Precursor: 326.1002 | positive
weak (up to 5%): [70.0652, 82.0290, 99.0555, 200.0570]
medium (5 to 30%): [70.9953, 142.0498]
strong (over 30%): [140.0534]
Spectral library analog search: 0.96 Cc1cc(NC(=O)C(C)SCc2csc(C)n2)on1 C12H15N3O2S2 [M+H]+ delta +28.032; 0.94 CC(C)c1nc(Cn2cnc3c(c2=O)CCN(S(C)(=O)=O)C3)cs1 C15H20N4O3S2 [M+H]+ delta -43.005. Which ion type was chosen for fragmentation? [M+H]+. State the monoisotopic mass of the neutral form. 325.0919. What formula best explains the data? C14H19N3O2S2. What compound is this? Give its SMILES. Cc1cc(NC(=O)C(C)SCc2csc(C(C)C)n2)on1. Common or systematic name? N-(3-methyl-1,2-oxazol-5-yl)-2-({[2-(propan-2-yl)-1,3-thiazol-4-yl]methyl}sulfanyl)propanamide. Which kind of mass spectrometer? Bruker timsTOF Pro 2. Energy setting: 40 eV. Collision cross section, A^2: 171.5.
